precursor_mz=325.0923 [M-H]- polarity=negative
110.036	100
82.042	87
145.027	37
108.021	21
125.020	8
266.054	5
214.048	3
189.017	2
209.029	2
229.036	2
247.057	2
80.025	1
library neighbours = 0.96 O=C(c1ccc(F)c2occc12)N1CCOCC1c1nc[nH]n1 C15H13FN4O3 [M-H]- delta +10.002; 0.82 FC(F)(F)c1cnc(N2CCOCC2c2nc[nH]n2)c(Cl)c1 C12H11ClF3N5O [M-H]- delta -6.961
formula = C14H13F3N4O2
fragments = 145.027 C7H4F3-; 110.036 C4H4N3O-; 108.021 C4H2N3O-
smiles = O=C(c1ccc(C(F)F)c(F)c1)N1CCOCC1c1nc[nH]n1
instrument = Bruker timsTOF Pro 2
collision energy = 40 eV
ccs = 170.3
